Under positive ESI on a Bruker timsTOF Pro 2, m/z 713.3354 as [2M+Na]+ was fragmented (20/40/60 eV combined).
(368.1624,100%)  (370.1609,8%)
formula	C15H27N3O4S
smiles	O=C(N1CCOCC1)N1CCN(S(=O)(=O)C2CCCCC2)CC1
